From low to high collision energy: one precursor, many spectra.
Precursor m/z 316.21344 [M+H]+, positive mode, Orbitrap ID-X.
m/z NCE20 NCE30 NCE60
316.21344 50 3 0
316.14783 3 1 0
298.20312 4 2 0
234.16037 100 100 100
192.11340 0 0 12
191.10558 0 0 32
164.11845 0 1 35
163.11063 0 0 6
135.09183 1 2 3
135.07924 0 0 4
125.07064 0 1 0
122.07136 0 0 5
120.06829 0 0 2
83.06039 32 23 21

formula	C17H25N5O
smiles	CC(C)Cc1cc(N2CCC(O)(c3nccn3C)CC2)ncn1
